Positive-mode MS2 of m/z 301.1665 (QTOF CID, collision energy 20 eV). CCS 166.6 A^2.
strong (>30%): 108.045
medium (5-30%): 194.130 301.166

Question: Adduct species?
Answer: [M+H]+
Question: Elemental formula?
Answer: C16H20N4O2
Question: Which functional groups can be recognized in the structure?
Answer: amide, pyrrolidine
Question: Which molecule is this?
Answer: 5-[(3aR,6aR)-2-(2-methyl-1H-pyrrole-3-carbonyl)-octahydrocyclopenta[c]pyrrol-3a-yl]-3-methyl-1,2,4-oxadiazole
Question: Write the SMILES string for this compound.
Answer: Cc1noc(C23CCCC2CN(C(=O)c2cc[nH]c2C)C3)n1
